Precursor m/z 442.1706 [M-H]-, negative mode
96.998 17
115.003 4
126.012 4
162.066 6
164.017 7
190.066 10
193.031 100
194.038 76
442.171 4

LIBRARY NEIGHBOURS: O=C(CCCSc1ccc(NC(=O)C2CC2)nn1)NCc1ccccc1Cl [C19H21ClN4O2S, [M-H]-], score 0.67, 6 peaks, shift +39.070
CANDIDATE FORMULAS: C15H30ClN5O8 (-0.9 ppm), C22H26FN5O2S (-2.8 ppm), C16H33N3O7S2 (+4.3 ppm); 84 CHNOPSFCl formulas within 5 ppm
FORMULA: C22H26FN5O2S
FRAGMENTS: 194.038 C8H8N3OS-; 164.017 C8H6NOS-; 162.066 C8H8N3O-; 126.012 C4H4N3S-; 96.998 C4H3NS-
GROUPS: amide; aniline nitrogen; thioether; benzene ring; piperazine; aryl fluoride
SMILES: O=C(Nc1ccc(SCCCC(=O)N2CCN(c3ccccc3F)CC2)nn1)C1CC1
INSTRUMENT: Orbitrap ID-X
COLLISION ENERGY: NCE 45
